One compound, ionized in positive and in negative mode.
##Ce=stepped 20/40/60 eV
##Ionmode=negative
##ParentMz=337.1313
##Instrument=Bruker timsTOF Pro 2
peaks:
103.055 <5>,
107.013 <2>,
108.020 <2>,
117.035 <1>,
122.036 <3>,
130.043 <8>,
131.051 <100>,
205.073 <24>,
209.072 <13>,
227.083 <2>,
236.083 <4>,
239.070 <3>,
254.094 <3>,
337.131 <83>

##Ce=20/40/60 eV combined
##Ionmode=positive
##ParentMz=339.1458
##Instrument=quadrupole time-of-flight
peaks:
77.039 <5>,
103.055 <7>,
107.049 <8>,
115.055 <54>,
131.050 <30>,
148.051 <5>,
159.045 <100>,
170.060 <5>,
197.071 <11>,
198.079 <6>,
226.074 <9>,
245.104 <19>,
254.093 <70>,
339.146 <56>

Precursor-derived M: 338.1386 from 337.1313 as [M-H]-; 338.1385 from 339.1458 as [M+H]+.
FORMULA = C18H18N4O3
FRAGMENTS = from the [M-H]- precursor, 209.072 C13H9N2O-; 205.073 C9H9N4O2-; 131.051 C9H7O-; 130.043 C7H4N3-; 103.055 C8H7-
SMILES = O=C(Cn1cc(NC(=O)C2=Cc3ccccc3OC2)cn1)NC1CC1
